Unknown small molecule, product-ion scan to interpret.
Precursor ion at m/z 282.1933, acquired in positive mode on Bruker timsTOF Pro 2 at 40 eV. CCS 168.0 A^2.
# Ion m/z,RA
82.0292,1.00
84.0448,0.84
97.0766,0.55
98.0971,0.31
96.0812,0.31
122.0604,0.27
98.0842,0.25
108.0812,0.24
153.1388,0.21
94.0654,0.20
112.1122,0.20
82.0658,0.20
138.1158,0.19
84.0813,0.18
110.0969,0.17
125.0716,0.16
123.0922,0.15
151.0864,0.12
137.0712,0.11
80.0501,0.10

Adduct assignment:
[M+H]+
Mass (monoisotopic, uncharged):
281.1852
Precursor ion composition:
C13H24N5O2+
Fragment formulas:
122.0604 C7H8NO+, 108.0812 C7H10N+, 98.0971 C6H12N+, 98.0842 C5H10N2+, 97.0766 C5H9N2+, 96.0812 C6H10N+, 84.0448 C4H6NO+, 82.0292 C4H4NO+
How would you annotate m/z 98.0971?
C6H12N+
Precursor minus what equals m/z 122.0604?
C6H16N4O
Give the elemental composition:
C13H23N5O2
RDBE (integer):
5
Substructures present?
amide, alcohol, tertiary amine, piperazine
Assigned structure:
CC1CN(CC(C)(C)O)CCN1C(=O)c1cn(C)nn1
What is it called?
2-methyl-1-[3-methyl-4-(1-methyl-1H-1,2,3-triazole-4-carbonyl)piperazin-1-yl]propan-2-ol
